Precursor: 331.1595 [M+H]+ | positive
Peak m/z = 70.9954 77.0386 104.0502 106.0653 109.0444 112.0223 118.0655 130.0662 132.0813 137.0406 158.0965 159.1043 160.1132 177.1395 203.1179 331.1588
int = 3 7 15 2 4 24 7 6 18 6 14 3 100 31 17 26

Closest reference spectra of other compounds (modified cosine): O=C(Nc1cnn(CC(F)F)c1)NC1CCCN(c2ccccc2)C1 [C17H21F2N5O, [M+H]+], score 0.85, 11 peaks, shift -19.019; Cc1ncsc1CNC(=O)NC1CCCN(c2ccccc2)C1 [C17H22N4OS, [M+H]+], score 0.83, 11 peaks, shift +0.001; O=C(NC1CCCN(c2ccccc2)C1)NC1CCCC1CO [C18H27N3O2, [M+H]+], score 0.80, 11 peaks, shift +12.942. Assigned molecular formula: C17H22N4OS. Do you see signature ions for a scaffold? 77.0386 = phenyl. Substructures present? aniline nitrogen; urea; benzene ring; piperidine; thiazole. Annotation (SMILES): Cc1ncc(CNC(=O)NC2CCCN(c3ccccc3)C2)s1. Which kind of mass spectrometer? Bruker timsTOF Pro 2. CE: stepped 20/40/60 eV. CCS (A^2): 179.8.
